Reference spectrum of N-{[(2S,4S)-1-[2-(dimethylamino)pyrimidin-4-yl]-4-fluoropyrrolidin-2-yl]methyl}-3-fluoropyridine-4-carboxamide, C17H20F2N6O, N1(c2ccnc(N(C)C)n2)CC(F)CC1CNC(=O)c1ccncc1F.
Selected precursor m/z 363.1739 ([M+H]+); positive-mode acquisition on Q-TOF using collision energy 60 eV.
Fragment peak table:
strong (>30%): 203.1298 189.1142 164.1063 163.0986 124.0199 122.0719 96.0253
medium (5-30%): 108.0563
CCS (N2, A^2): 181.0
